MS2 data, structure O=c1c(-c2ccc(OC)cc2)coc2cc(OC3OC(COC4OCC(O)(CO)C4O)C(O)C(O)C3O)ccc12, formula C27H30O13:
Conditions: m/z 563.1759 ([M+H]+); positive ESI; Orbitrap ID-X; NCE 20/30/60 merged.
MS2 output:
<mz>118.0411 213.0911 226.0627 237.0547 253.0497 254.0574 269.0811 431.1350</mz>
<intensity>0.02 0.07 0.02 0.05 0.04 0.10 1.00 0.03</intensity>
<ann>"C8H6O+" "" "C14H10O3+" "C15H9O3+" "C15H9O4+" "C15H10O4+" "C16H13O4+" "C22H23O9+"</ann>
